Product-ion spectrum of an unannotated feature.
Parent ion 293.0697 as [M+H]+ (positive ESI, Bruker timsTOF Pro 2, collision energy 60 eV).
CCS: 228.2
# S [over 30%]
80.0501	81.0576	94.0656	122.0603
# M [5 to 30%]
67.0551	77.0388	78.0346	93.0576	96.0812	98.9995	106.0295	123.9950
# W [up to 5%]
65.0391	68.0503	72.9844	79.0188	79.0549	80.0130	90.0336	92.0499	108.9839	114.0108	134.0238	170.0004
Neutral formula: C14H13ClN2O3
Connectivity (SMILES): Cc1ccc(C(=O)Nc2ccc(Cl)c(C(=O)O)c2)n1C
